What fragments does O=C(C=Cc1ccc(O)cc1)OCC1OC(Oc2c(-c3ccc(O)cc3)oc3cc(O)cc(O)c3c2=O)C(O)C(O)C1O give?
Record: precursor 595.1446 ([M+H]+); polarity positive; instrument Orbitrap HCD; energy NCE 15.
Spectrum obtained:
147.0440 <999> (C9H7O2+) / 165.0547 <110> (C9H9O3+) / 287.0554 <210> (C15H11O6+) / 291.0868 <77> (C15H15O6+) / 309.0971 <193> (C15H17O7+)
